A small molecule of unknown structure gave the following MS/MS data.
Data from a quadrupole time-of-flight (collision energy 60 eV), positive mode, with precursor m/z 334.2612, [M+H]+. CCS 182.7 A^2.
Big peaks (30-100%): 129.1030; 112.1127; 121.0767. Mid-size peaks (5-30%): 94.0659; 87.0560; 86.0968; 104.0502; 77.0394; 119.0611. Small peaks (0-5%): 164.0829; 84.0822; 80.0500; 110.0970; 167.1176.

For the [M+H]+ case the neutral comes to 334.2612 - 1.0073 = 333.2539 Da.
10 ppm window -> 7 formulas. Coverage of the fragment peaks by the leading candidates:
C15H32FN5O2 -0.2 ppm, 65%
C16H36N3O2P -1.8 ppm, 68%
C17H36ClN3O -2.3 ppm, 65%
C18H31N5O +3.2 ppm, 96%
C15H35N5OS -6.9 ppm, 65%
Fragment-based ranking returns C18H31N5O; error = +3.2 ppm, RDBE = 6.
Given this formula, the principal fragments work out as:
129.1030 C6H13N2O+, loss of C12H19N3
121.0767 C7H9N2+, loss of C11H23N3O
112.1127 C7H14N+, loss of C11H18N4O
94.0659 C6H8N+, loss of C12H24N4O
86.0968 C5H12N+, loss of C13H20N4O
Pieces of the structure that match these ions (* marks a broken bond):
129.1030 *CCN(CCC)C(=O)N*
121.0767 *C1CCc2[nH]cnc2C1
112.1127 *CCN1CCCCC1
86.0968 *N1CCCCC1
Name: 1-[2-(piperidin-1-yl)ethyl]-1-propyl-3-(4,5,6,7-tetrahydro-1H-1,3-benzodiazol-5-yl)urea; Formula: C18H31N5O; SMILES: CCCN(CCN1CCCCC1)C(=O)NC1CCc2[nH]cnc2C1
